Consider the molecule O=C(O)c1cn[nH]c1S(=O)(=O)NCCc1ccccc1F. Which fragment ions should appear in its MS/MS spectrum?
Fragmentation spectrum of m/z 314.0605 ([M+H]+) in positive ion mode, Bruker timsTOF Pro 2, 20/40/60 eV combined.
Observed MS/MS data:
30-100%: [103.055 / 123.061 [C8H8F+]]
5-30%: [77.039 / 137.064 / 296.051 [C12H11FN3O3S+]]
0-5%: [97.046 [C6H6F+] / 102.047]
Ion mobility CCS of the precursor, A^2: 226.9
